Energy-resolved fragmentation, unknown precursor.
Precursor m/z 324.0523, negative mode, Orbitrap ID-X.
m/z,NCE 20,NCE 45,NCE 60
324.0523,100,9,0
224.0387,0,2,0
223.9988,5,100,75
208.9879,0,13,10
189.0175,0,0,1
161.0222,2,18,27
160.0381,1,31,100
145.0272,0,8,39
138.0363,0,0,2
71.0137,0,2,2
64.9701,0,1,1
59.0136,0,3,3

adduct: [M-H]-
fragments: 145.0272 C7H4F3-
formula: C12H14F3NO4S
smiles: c1cc(C(F)(F)F)ccc1S(=O)(=O)NCC1(O)CCOC1
